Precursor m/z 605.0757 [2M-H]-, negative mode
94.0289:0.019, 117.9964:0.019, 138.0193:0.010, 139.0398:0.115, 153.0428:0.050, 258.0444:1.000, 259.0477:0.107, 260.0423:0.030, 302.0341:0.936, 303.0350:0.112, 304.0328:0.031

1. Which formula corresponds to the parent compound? C11H13NO7S
2. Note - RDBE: 6
3. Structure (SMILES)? COC(=O)c1cc(S(=O)(=O)N2CC(C(=O)O)C2)oc1C
4. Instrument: Bruker timsTOF Pro 2
5. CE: stepped 20/40/60 eV
6. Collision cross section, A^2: 218.8
